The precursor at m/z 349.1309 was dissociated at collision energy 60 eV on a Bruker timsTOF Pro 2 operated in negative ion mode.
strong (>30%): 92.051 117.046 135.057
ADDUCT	[M-H]-
CANDIDATE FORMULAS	C19H18N4O3 (+0.8 ppm), C12H15FN10O2 (+5.2 ppm), C13H20F2N4O5 (-5.7 ppm); 76 CHNOPSFCl formulas within 10 ppm
FORMULA	C19H18N4O3
SMILES	NC(=O)c1ccc(NC(=O)C(=O)NCCc2c[nH]c3ccccc23)cc1
